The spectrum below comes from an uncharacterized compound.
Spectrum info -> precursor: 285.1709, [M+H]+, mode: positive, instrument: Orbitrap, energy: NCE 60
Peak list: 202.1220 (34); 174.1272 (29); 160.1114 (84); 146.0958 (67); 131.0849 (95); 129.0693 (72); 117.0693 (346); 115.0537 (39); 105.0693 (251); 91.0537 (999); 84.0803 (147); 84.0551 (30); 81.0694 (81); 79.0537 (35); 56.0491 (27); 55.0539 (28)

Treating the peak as [M+H]+ leaves a neutral of 285.1709 - 1.0073 = 284.1636 Da.
Note: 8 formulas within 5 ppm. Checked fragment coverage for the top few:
C16H20N4O -0.3 ppm, 100%
C8H22ClFN8 -1.3 ppm, 35%
C16H28S2 +1.3 ppm, 59%
C13H21FN4O2 -4.3 ppm, 94%
C15H24O5 +4.4 ppm, 59%
The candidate C16H20N4O wins on explained fragment intensity; error -0.3 ppm, RDBE 9.
The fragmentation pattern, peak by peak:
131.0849 C10H11+, loss of C6H10N4O
117.0693 C9H9+, loss of C7H12N4O
105.0693 C8H9+, loss of C8H12N4O
91.0537 C7H7+, loss of C9H14N4O
84.0803 C5H10N+, loss of C11H11N3O; tetrahydropyridinium (piperidine type)
Best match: Cn1nncc1C(=O)N1CCCC(C)(c2ccccc2)C1 [C16H20N4O]
